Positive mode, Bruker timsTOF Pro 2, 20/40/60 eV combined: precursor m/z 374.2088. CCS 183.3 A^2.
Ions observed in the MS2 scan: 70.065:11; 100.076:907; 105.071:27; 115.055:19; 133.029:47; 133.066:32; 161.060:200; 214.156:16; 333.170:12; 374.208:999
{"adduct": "[M+H]+", "formula": "C20H27N3O4", "smiles": "C=CCOc1ccccc1C(=O)N1CCN(C(=O)CN2CCOCC2)CC1"}
